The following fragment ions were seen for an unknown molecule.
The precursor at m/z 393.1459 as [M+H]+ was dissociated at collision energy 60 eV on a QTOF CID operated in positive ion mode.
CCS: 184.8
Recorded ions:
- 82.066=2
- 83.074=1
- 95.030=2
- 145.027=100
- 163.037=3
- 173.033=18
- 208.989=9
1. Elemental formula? C17H23F3N2O3S
2. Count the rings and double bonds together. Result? 6
3. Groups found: tertiary amine; sulfonamide; benzene ring; piperidine; morpholine; trifluoromethyl
4. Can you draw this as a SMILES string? CC1CN(C2CCN(S(=O)(=O)c3cccc(C(F)(F)F)c3)CC2)CCO1
